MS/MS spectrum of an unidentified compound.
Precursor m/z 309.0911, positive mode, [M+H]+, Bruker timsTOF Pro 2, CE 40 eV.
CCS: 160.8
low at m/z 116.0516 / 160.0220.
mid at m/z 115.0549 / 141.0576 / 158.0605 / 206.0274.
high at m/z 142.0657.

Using [M+H]+, the arithmetic 309.0911 - 1.0073 gives 308.0838 Da for M.
Accurate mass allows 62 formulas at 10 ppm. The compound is C14H16N2O4S (+2.4 ppm, 8 rings plus double bonds).
Major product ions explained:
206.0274 C10H8NO2S+, loss of C4H9NO2
142.0657 C10H8N+, loss of C4H9NO4S
The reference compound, Cc1ccc2cccnc2c1S(=O)(=O)N(C)CCC(=O)O, has the formula C14H16N2O4S.
